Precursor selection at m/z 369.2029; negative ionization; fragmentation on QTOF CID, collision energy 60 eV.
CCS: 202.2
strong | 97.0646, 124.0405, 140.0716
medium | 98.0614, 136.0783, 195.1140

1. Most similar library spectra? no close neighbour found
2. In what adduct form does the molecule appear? [M+HCOO]-
3. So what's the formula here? C17H28N2O4
4. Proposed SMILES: CCOC(=O)CC(C)(C)CC(=O)NC1CCC(=O)NC1C1CC1
